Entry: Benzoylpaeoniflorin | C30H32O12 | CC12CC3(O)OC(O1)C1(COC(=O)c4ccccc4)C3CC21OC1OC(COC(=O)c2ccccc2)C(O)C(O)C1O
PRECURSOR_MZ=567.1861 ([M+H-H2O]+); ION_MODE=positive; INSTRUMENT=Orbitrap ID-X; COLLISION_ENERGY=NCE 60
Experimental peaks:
"m/z","INTENSITY"
"151.075","10"
"105.069","12"
"105.033","100"
"97.028","9"
"95.049","14"
"81.033","20"
"79.054","14"
"69.033","10"
